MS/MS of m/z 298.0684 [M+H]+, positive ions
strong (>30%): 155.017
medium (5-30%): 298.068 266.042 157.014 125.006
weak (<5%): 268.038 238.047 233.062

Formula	C12H15N3O2S2
Fragments	266.042 C11H12N3OS2+, 155.017 C7H7O2S+, 125.006 C6H5OS+
Neutral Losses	CH4O (methanol) to 266.042
Smiles	CCCc1nnc(SCc2ccsc2C(=O)OC)[nH]1
Instrument	Bruker timsTOF Pro 2
Collision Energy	20 eV
Ccs	163.0
